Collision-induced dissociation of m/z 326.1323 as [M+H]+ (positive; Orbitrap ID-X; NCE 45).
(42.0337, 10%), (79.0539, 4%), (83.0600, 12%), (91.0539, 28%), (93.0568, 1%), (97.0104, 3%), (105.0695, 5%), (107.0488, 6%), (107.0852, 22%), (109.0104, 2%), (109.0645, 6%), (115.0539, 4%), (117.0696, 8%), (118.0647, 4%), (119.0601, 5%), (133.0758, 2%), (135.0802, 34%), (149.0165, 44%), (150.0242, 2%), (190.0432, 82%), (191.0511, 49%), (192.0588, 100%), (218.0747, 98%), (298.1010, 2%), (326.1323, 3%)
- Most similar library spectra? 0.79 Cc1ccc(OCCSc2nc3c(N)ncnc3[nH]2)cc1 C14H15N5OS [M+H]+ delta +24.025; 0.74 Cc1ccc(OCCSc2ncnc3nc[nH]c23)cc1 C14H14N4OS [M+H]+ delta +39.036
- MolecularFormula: C18H19N3OS
- Major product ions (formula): 218.0747 C11H12N3S+, 192.0588 C9H10N3S+, 191.0511 C9H9N3S+, 190.0432 C9H8N3S+, 135.0802 C9H11O+, 117.0696 C9H9+, 107.0852 C8H11+, 91.0539 C7H7+
- What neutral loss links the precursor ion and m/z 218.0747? C7H8O
- Which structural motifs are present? thioether; benzene ring
- Structure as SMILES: Cc1ccccc1OCCSc1nnc(C)n1-c1ccccc1
